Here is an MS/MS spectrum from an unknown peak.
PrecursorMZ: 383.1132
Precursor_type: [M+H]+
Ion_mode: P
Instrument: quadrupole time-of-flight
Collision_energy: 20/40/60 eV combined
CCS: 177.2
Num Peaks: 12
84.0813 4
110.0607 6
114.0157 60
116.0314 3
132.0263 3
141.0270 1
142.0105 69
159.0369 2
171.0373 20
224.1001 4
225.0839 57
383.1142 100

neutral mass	382.1053
precursor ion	C17H15F4N4O2+
fragments	225.0839 C11H11F2N2O+, 84.0813 C5H10N+
diagnostic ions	84.0813 = tetrahydropyridinium (piperidine type)
formula	C17H14F4N4O2
rdbe	11
groups	amide, pyridine, piperidine, aryl fluoride
smiles	O=C(NC1CCCN(C(=O)c2ncc(F)cc2F)C1)c1ncc(F)cc1F
